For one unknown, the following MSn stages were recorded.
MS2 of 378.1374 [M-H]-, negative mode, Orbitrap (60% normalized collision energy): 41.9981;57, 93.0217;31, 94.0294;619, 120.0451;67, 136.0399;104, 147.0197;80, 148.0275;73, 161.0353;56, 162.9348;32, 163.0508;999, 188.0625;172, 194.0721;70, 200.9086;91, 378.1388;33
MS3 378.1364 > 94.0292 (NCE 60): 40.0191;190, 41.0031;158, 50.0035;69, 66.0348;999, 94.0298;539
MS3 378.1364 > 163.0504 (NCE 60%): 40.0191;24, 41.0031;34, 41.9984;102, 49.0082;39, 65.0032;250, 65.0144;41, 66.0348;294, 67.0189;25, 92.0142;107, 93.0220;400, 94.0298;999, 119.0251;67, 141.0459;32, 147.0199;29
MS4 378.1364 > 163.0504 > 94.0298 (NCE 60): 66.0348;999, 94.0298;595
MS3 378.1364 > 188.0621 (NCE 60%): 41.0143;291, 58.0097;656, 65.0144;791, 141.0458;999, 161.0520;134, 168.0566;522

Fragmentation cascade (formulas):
C20H17FN5O2- -(C15H13FN4O)-> C5H4NO-
C20H17FN5O2- -(C12H10FN3)-> C8H7N2O2- -(C3H3NO)-> C5H4NO-
C20H17FN5O2- -(C10H10N2O2)-> C10H7FN3-
{"formula": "C20H18FN5O2", "smiles": "O=C(c1cncc(O)c1)N1CCN(c2ncnc(-c3ccccc3)c2F)CC1"}
